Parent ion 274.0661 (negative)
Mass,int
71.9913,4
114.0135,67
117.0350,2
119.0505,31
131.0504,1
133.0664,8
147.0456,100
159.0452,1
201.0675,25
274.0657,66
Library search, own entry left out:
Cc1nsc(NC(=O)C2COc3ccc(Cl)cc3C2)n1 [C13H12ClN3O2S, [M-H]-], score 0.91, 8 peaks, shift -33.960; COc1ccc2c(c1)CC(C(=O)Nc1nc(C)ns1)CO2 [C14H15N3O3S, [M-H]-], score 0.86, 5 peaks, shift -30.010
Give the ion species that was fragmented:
[M-H]-
Formula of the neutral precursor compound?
C13H13N3O2S
What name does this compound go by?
N-(3-methyl-1,2,4-thiadiazol-5-yl)-3,4-dihydro-2H-1-benzopyran-3-carboxamide
Connectivity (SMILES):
Cc1nsc(NC(=O)C2COc3ccccc3C2)n1
Instrument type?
Bruker timsTOF Pro 2
Collision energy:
20/40/60 eV combined
Collision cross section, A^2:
163.5
